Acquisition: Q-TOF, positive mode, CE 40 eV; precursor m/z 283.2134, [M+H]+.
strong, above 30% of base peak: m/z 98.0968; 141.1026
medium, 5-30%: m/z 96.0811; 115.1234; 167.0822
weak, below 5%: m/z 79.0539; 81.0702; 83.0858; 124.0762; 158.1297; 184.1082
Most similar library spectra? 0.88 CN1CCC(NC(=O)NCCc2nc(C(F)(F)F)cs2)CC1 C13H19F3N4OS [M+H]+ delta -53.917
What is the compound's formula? C14H26N4O2
Top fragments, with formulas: 167.0822 C8H11N2O2+, 141.1026 C7H13N2O+, 124.0762 C7H10NO+, 115.1234 C6H15N2+, 98.0968 C6H12N+, 96.0811 C6H10N+, 83.0858 C6H11+, 81.0702 C6H9+
Seeing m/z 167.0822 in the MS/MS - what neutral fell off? C6H16N2
Key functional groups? urea, piperidine
Molecular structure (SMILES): C1CC(CNC(N)=O)CN(C(=O)NC2CCCCC2)C1
Common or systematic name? 3-[(carbamoylamino)methyl]-N-cyclohexylpiperidine-1-carboxamide
